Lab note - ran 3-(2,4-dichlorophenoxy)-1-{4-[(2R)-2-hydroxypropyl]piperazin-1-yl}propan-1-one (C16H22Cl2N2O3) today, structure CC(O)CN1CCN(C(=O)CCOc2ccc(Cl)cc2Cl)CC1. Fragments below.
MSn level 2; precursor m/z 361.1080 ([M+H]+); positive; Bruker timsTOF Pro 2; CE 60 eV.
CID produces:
Peak: 84.080 / 40 [C5H10N+]
Peak: 98.096 / 43 [C6H12N+]
Peak: 111.000 / 100 [C6H4Cl+]
Peak: 144.961 / 63 [C6H3Cl2+]
Peak: 146.976 / 42 [C6H5Cl2+]
Peak: 174.971 / 61 [C7H5Cl2O+]
